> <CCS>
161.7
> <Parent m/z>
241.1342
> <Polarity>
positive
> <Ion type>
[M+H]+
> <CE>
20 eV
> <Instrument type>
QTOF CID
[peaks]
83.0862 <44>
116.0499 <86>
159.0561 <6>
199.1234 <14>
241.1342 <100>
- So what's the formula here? C15H16N2O
- Substance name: N-[(3-cyanophenyl)methyl]-2-(cyclopent-2-en-1-yl)acetamide
- Structure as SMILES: N#Cc1cccc(CNC(=O)CC2C=CCC2)c1
